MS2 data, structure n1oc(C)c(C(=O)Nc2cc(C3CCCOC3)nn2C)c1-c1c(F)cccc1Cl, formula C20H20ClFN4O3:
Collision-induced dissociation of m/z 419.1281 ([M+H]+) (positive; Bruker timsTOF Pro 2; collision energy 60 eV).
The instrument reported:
{"masses": [195.9966, 168.0017, 136.0511, 140.9909, 190.0982, 110.0718, 162.0668, 208.1089, 182.1295, 170.0173, 263.0500, 132.0691], "heights": [1000, 487, 347, 107, 67, 66, 38, 33, 23, 22, 21, 20], "annotation": ["C9H4ClFNO+", "C8H4ClFN+", "C6H6N3O+", "", "", "C5H8N3+", "", "", "", "C8H6ClFN+", "", ""]}
CCS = 198.0
